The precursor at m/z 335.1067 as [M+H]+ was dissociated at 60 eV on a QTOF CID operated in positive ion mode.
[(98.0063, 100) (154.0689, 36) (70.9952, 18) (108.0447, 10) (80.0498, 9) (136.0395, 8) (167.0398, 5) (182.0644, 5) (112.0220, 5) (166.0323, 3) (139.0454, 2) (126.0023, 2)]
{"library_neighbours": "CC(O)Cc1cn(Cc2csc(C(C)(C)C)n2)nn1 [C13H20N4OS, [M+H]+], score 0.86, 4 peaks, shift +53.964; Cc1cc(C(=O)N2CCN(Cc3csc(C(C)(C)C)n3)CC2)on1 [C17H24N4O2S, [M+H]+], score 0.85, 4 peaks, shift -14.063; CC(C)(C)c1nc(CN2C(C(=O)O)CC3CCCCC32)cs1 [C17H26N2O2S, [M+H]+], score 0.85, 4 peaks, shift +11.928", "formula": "C16H18N2O4S", "smiles": "C(C(=O)Nc1ccc(O)c(C(=O)O)c1)c1csc(C(C)(C)C)n1"}
